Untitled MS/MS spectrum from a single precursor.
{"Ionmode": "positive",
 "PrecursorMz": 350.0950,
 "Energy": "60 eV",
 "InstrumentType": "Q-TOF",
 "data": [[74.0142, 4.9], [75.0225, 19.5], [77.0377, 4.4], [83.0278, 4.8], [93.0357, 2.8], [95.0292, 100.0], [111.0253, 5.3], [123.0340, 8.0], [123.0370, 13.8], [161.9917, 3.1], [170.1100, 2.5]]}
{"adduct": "[M+Na]+", "formula": "C14H18FN3O3S", "rdbe": "7", "smiles": "CCCc1nc(CN(CC)S(=O)(=O)c2ccccc2F)no1"}
